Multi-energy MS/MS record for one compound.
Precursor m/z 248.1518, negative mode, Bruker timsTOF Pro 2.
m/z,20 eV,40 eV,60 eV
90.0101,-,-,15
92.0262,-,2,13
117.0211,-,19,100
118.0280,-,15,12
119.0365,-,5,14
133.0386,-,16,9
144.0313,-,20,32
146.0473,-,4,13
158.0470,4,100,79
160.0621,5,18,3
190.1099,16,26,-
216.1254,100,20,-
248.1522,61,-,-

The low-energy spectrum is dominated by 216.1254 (C11H14N5-), the high-energy spectrum by 117.0211 (C5HN4-).
ADDUCT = [M-H]-
FORMULA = C12H19N5O
SMILES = COCCN(CC(C)C)c1ncnc2nc[nH]c12
